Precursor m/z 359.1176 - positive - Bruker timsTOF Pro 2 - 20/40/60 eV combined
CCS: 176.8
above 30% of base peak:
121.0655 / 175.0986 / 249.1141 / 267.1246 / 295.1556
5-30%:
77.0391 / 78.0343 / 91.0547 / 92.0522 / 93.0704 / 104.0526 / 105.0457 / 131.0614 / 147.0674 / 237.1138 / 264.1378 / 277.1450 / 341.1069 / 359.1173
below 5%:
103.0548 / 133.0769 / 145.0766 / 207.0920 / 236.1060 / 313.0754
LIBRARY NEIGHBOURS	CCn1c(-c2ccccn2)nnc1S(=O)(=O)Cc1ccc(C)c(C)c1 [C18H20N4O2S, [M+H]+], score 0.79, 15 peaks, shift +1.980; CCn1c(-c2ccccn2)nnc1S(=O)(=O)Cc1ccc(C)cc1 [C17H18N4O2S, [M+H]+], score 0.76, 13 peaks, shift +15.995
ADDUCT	[M+H]+
NEUTRAL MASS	358.1100
FORMULA	C17H18N4O3S
FRAGMENTS	175.0986 C9H11N4+; 147.0674 C7H7N4+; 121.0655 C8H9O+
DIAGNOSTIC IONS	91.0547 = benzyl/tropylium; 77.0391 = phenyl
RDBE	11
SMILES	CCn1c(-c2ccccn2)nnc1S(=O)(=O)Cc1ccc(CO)cc1
